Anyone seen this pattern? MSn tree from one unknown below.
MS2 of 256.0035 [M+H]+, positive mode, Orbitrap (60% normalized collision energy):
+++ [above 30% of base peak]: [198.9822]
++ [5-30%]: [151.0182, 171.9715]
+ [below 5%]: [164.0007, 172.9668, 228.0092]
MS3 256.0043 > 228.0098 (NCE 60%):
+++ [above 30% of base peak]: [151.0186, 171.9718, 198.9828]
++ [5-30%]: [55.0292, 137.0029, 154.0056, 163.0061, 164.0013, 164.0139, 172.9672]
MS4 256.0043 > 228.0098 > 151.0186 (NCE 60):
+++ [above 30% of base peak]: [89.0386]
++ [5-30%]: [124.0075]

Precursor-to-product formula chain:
C10H8Cl2N3O+ -(CO)-> C9H8Cl2N3+ -(CH2ClN2)-> C8H6ClN+
Formula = C10H7Cl2N3O
Class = Diazanaphthalenes / Benzodiazines
Smiles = O=C1CN2Cc3c(ccc(Cl)c3Cl)NC2=N1
Name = anagrelide
